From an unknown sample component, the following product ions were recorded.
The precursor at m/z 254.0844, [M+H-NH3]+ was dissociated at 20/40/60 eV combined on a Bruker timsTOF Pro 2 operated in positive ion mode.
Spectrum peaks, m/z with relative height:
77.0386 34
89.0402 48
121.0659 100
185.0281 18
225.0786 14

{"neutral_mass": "270.1038", "precursor_ion": "C12H16NO3S+", "fragments": "185.0281 C8H9O3S+, 121.0659 C8H9O+, 89.0402 C7H5+, 77.0386 C6H5+", "diagnostic_ions": "77.0386 = phenyl", "formula": "C12H18N2O3S", "rdbe": "5", "groups": "methoxy, primary amine, sulfonamide, benzene ring, pyrrolidine", "smiles": "COCc1cccc(S(=O)(=O)N2CCC(N)C2)c1", "name": "(3S)-1-[3-(methoxymethyl)benzenesulfonyl]pyrrolidin-3-amine"}
